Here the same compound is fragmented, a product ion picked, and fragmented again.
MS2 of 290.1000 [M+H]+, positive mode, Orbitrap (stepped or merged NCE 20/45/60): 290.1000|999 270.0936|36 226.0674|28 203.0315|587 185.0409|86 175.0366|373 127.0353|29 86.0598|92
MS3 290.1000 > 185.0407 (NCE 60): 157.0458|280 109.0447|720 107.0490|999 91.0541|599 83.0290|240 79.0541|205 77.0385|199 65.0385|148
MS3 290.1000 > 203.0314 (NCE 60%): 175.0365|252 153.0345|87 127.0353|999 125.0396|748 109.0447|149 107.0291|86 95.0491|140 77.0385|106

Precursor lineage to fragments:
C13H15F3NO3+ -(C4H8FNO)-> C9H7F2O2+
C13H15F3NO3+ -(C4H9NO)-> C9H6F3O2+
- Neutral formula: C13H14F3NO3
- What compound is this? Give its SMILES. O=C(O)c1ccc(CN2CCOCC2)c(C(F)(F)F)c1
